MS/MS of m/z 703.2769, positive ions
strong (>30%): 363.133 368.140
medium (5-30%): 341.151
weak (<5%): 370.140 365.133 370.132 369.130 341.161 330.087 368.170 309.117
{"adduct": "[2M+Na]+", "formula": "C19H20N2O4", "instrument": "Bruker timsTOF Pro 2", "collision_energy": "20 eV", "ccs": "250.7"}
